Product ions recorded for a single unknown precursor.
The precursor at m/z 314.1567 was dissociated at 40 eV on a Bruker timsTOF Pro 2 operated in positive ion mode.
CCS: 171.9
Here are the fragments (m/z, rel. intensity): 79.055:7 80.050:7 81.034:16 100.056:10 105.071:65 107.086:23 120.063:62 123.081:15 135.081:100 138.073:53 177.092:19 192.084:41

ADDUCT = [M+H]+
FORMULA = C16H21F2NO3
SMILES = Cc1ccc(OCCC(=O)N2CC(F)(F)CC2CO)cc1C
